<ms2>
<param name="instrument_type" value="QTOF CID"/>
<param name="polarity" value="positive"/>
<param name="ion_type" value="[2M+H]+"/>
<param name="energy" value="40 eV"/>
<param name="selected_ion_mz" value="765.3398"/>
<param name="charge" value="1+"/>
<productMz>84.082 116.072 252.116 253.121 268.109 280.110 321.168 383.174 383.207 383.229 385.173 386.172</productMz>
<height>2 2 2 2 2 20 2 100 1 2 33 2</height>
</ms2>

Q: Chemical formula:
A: C19H27ClN2O4
Q: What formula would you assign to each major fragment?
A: 383.174 C19H28ClN2O4+, 280.110 C15H19ClNO2+
Q: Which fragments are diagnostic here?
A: 84.082 = tetrahydropyridinium (piperidine type)
Q: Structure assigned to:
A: 2-({1-[2-(2-chloro-5-methylphenoxy)propanoyl]piperidin-4-yl}(ethyl)amino)acetic acid
Q: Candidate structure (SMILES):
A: CCN(CC(=O)O)C1CCN(C(=O)C(C)Oc2cc(C)ccc2Cl)CC1
